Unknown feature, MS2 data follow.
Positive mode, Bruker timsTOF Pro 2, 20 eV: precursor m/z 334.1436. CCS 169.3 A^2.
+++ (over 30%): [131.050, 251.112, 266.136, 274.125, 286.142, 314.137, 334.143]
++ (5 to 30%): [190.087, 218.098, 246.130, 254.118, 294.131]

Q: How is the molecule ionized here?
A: [M+H]+
Q: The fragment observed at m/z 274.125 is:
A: C16H17FNO2+
Q: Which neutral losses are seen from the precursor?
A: FH (hydrogen fluoride) to 314.137
Q: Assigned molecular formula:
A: C16H19F4NO2
Q: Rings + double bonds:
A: 6
Q: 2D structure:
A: CCOc1ccccc1C(F)(F)C(=O)NCC1CCC(F)(F)C1
